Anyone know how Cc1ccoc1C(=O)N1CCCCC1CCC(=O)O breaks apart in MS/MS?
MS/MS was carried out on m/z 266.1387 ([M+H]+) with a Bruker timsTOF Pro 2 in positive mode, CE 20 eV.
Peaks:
109.029; 100.0 "C6H5O2+"
123.080; 5.0 "C8H11O+"
140.107; 10.4 "C8H14NO+"
166.087; 2.6 "C9H12NO2+"
248.128; 11.7 "C14H18NO3+"
266.139; 16.5 "C14H20NO4+"
Ion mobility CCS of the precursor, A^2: 156.8
